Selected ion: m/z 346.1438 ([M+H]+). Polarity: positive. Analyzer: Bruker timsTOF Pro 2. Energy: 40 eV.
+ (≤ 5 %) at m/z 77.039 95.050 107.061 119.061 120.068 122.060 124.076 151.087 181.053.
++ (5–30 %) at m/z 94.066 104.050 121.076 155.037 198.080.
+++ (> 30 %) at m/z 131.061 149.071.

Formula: C17H20ClN5O
Smiles: CC(C)c1ncncc1C(=O)N1CCN(c2ccc(Cl)cn2)CC1
